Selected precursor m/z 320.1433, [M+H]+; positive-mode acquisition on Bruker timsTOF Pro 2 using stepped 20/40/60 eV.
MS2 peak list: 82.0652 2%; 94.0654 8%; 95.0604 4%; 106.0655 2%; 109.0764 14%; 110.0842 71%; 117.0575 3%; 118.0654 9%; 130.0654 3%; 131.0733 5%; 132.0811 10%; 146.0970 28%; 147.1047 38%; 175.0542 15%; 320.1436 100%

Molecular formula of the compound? C16H21N3O2S. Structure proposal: Cc1nn(C)c(C)c1S(=O)(=O)N1CC(C)Cc2ccccc21. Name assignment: 3-methyl-1-[(1,3,5-trimethyl-1H-pyrazol-4-yl)sulfonyl]-1,2,3,4-tetrahydroquinoline.
